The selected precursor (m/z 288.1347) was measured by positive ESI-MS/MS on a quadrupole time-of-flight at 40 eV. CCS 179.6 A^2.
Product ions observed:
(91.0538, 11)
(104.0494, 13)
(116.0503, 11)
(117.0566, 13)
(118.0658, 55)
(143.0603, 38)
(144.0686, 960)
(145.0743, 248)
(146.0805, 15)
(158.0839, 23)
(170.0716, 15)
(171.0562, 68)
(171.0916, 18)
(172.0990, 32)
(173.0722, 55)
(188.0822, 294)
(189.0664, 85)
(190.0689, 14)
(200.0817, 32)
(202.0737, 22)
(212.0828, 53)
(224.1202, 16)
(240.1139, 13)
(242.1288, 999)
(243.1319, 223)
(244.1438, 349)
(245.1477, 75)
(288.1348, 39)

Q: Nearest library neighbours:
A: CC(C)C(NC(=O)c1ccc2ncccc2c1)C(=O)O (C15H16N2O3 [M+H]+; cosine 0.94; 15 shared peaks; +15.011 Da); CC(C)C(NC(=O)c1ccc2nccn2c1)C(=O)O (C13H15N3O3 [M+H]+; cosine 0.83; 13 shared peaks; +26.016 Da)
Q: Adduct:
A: [M+H]+
Q: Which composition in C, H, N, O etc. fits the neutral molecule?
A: C15H17N3O3
Q: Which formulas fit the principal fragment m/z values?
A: 244.1438 C14H18N3O+, 242.1288 C14H16N3O+, 188.0822 C10H10N3O+, 171.0562 C10H7N2O+, 144.0686 C9H8N2+
Q: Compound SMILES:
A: c1cc(-n2ccnc2)ccc1C(=O)NC(C(=O)O)C(C)C
